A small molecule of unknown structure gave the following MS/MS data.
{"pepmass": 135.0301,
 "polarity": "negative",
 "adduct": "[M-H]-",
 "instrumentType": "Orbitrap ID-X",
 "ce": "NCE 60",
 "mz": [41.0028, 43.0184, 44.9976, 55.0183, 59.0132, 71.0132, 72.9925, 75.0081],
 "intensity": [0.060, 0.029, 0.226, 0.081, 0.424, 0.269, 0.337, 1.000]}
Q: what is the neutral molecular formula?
C4H8O5
Write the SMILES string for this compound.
C(O)(C(=O)O)C(O)CO
Which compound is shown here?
L-threonic acid
Organisms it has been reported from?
Arabidopsis thaliana, Solanum lycopersicum, Homo sapiens and 2 more
